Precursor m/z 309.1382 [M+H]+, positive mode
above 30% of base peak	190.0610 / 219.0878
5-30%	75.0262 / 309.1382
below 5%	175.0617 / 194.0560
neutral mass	308.1307
candidate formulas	C14H20N4O2S (+0.7 ppm), C14H17F5N2 (-0.9 ppm), C22H16N2 (-1.4 ppm), C11H21FN4O3S (-3.0 ppm), C9H20F4N4OS (+5.0 ppm); 16 CHNOPSFCl formulas within 5 ppm
formula	C14H20N4O2S
smiles	c1(OC)c(C(=O)NCCSC(C)C)cnc2c1cnn2C
instrument	Orbitrap ID-X
collision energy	20% (normalized)
